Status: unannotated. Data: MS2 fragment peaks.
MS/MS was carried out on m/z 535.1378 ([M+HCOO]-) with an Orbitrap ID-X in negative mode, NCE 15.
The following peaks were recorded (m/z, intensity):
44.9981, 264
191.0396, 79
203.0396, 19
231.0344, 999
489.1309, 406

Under [M+HCOO]-, neutral M equals 535.1378 - 44.9982 = 490.1396 Da.
Entry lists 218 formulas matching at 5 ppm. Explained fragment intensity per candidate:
C20H24F2N2O10 -0.6 ppm, 100%
C21H24Cl2N8O2 -0.7 ppm, 100%
C16H20F6N6O5 -0.7 ppm, 100%
C24H19FN6O5 -1.0 ppm, 100%
C25H20F2N6OS +1.8 ppm, 100%
Coverage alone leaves C25H20F2N6OS and C20H24F2N2O10 tied. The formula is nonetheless C25H20F2N6OS (+1.8 ppm, RDBE 18).
Reading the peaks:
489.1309 C25H19F2N6OS-, loss of formic acid from the adduct (CH2O2)
231.0344 C10H7N4OS-, loss of C16H14F2N2O2
191.0396 C8H7N4S-, loss of C18H14F2N2O3
The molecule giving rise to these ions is c1(SCC(=O)N2N=C(c3ccc(F)cc3)CC2c2ccc(F)cc2)nnc(-c2ccncc2)n1C (C25H20F2N6OS).
